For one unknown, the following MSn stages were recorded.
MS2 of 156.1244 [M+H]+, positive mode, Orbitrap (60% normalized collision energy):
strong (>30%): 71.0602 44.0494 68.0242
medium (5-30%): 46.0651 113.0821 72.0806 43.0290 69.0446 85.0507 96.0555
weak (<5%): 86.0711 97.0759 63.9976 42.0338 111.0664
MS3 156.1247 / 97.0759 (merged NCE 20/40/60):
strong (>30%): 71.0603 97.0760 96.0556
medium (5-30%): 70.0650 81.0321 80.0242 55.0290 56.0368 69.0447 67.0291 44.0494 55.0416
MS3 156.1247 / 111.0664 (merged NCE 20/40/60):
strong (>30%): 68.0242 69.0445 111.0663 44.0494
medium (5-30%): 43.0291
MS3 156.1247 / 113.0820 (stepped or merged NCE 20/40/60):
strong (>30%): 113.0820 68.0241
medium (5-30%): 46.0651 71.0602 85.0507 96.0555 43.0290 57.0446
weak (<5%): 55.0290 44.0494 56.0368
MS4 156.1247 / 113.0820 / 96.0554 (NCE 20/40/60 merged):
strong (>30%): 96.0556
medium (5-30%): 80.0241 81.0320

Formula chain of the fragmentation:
C6H14N5+, minus CH5N3 gives C5H9N2+
C6H14N5+, minus C2H7N gives C4H7N4+
C6H14N5+, minus C2H5N gives C4H9N4+, minus H3N gives C4H6N3+
Question: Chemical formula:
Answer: C6H13N5
Question: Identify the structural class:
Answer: Organoheterocyclic compounds > Triazines > Aminotriazines
Question: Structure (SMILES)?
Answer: CC1N=C(N)NC(N(C)C)=N1
